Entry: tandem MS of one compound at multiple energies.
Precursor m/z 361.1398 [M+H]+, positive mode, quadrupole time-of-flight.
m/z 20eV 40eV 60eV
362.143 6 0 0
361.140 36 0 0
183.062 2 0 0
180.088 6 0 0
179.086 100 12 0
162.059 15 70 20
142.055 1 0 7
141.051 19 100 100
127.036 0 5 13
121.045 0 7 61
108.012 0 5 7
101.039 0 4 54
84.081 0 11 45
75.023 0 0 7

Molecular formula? C16H22F2N2O3S
2D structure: CC(CC(=O)NC1CCCN(S(C)(=O)=O)C1)c1ccc(F)cc1F
